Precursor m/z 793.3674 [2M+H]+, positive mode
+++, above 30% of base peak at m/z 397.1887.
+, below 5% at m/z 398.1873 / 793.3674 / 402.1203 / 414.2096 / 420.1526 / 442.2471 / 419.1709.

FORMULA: C21H24N4O4
INSTRUMENT: Bruker timsTOF Pro 2
COLLISION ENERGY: 20 eV
CCS: 272.5
